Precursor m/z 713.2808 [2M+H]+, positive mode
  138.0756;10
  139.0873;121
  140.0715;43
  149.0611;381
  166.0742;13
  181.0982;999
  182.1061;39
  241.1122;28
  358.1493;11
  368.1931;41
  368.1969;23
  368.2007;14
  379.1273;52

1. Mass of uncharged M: 356.1372
2. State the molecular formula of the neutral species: C19H20N2O5
3. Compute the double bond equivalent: 11
4. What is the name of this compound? 2-(2,3-dihydro-1,4-benzodioxin-6-yl)-N-(5-acetamido-2-methoxyphenyl)acetamide
5. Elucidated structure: COc1ccc(NC(C)=O)cc1NC(=O)Cc1ccc2c(c1)OCCO2
6. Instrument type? Bruker timsTOF Pro 2
7. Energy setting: 60 eV
8. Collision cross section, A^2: 265.2
